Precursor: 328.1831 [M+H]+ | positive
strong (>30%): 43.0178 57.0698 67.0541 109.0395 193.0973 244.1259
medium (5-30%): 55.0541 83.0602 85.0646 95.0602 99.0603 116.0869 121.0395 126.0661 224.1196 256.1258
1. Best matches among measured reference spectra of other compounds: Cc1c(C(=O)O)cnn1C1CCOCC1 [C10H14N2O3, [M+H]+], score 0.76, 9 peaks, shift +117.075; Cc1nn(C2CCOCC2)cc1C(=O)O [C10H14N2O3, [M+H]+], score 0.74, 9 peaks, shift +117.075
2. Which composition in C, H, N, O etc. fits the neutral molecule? C16H23F2N3O2
3. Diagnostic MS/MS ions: 57.0698 = butyl cation
4. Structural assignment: Cc1c(C(=O)NC2CCC(F)(F)CC2)cnn1C1CCOCC1
5. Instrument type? Orbitrap ID-X
6. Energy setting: 45% (normalized)
